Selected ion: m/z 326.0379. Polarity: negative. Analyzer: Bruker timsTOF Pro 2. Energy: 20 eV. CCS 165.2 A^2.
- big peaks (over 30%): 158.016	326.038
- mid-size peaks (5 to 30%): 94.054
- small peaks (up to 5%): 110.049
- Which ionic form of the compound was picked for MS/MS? [M-H]-
- Determine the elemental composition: C13H14ClN3O3S
- Identify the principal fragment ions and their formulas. 94.054 C5H6N2-
- Structure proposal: Cc1n[nH]c(C)c1S(=O)(=O)N1CCOc2ccc(Cl)cc21
